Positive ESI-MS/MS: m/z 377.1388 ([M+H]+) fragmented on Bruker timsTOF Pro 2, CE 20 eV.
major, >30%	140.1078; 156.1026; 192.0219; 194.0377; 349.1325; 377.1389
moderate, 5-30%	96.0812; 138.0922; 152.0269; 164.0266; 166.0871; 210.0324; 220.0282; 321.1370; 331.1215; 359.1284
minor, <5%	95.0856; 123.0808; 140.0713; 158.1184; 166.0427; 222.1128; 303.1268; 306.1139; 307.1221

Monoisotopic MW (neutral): 376.1302. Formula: C18H21ClN4O3. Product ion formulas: 359.1284 C18H20ClN4O2+; 220.0282 C10H7ClN3O+; 166.0871 C9H12NO2+; 158.1184 C8H16NO2+; 156.1026 C8H14NO2+; 140.1078 C8H14NO+; 138.0922 C8H12NO+; 96.0812 C6H10N+. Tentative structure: Cc1c(C(=O)N2CCCC(CCC(=O)O)C2)nnn1-c1ccccc1Cl.
